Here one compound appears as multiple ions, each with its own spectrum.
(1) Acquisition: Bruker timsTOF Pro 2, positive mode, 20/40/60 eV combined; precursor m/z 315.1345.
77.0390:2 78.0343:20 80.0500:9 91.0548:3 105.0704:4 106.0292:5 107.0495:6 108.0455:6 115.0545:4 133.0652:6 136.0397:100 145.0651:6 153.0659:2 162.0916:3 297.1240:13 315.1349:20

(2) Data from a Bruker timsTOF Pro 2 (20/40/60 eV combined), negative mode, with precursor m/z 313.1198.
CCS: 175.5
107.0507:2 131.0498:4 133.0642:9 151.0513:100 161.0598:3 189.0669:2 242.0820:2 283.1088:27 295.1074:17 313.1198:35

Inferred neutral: 314.1272 from 315.1345 as [M+H]+; 314.1271 from 313.1198 as [M-H]-
So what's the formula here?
C17H18N2O4
Which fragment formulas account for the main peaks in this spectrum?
from the [M+H]+ precursor, 297.1240 C17H17N2O3+, 136.0397 C7H6NO2+, 133.0652 C9H9O+, 80.0500 C5H6N+, 78.0343 C5H4N+
Please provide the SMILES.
c1ccnc(OC)c1C(=O)NC1(CO)COc2ccccc2C1
Give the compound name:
N-[3-(hydroxymethyl)-3,4-dihydro-2H-1-benzopyran-3-yl]-2-methoxypyridine-3-carboxamide
